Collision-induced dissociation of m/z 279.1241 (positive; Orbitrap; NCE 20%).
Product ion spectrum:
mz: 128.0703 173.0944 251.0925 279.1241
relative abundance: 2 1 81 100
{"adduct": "[M+H]+", "formula": "C16H14N4O", "fragments": "251.0925 C14H11N4O+", "neutral_losses": "C2H4 (ethylene) to 251.0925", "groups": "pyridine", "smiles": "c1cc(-c2nc(C3(c4ccncc4)CCC3)no2)ccn1"}
